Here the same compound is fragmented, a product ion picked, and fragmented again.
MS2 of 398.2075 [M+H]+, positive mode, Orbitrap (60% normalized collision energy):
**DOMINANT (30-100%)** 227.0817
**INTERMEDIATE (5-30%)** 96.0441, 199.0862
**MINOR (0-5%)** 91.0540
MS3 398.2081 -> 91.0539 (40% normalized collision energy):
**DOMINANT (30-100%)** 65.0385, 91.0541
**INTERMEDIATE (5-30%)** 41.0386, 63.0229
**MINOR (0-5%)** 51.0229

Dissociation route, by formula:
C22H28N3O4+ -(C15H21N3O4)-> C7H7+
Formula	C22H27N3O4
Smiles	Cc1cc(Oc2ccncc2)ccc1NC(=O)NCC12CCC(CO)(CC1)OC2
